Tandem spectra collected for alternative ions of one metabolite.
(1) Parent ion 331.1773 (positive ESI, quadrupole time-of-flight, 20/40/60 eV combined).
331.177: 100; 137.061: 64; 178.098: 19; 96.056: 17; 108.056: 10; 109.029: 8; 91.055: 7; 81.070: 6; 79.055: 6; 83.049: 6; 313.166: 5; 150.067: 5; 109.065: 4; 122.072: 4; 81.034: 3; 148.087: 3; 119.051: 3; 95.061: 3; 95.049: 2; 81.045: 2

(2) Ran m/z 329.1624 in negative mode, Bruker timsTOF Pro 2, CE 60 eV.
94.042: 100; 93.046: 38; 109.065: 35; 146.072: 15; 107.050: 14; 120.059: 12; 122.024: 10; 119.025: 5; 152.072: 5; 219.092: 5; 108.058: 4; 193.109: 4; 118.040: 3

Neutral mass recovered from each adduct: 330.1700 from 331.1773 as [M+H]+, 330.1697 from 329.1624 as [M-H]-.
Q: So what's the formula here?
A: C17H22N4O3
Q: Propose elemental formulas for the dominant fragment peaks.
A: from the [M+H]+ precursor, 178.098 C9H12N3O+; 137.061 C8H9O2+; 109.029 C6H5O2+; 108.056 C5H6N3+; 96.056 C4H6N3+
Q: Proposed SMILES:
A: CCCc1occc1C(=O)NC1CCOCC1Nc1ccncn1
